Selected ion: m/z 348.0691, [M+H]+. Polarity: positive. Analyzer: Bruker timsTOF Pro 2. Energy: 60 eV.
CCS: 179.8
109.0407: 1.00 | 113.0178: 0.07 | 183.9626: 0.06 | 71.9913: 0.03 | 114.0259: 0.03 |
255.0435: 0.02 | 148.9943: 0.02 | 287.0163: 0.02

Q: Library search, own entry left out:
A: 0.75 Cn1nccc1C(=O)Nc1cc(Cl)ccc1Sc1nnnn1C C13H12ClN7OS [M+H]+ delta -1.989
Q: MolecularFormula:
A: C15H14ClN5OS
Q: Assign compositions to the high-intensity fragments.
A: 183.9626 C7H3ClNOS+, 114.0259 C4H6N2S+
Q: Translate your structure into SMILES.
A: Cn1ccnc1Sc1ccc(Cl)cc1NC(=O)c1ccnn1C
